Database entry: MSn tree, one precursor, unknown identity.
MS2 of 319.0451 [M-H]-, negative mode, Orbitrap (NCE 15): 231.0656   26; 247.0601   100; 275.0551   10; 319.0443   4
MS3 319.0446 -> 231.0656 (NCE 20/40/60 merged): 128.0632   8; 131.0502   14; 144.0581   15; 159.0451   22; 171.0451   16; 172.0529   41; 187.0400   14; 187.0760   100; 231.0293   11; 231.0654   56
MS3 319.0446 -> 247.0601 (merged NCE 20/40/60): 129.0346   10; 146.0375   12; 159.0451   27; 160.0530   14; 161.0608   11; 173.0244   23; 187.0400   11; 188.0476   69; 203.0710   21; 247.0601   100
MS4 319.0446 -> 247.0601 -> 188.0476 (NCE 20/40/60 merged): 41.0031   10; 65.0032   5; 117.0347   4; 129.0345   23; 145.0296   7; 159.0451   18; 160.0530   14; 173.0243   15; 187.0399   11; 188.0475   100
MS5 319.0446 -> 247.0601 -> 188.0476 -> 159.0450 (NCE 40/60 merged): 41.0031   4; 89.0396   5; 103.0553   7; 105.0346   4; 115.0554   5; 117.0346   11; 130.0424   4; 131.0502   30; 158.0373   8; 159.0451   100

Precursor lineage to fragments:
C15H11O8- -(C2O4)-> C13H11O4-
C15H11O8- -(C2O3)-> C13H11O5-
1. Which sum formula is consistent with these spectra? C15H12O8
2. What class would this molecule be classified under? Benzoic acids and derivatives
3. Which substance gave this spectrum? alternarian acid
4. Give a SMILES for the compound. COc1cc(O)c(C(=O)O)c(-c2c(C)cc(C(=O)O)oc2=O)c1
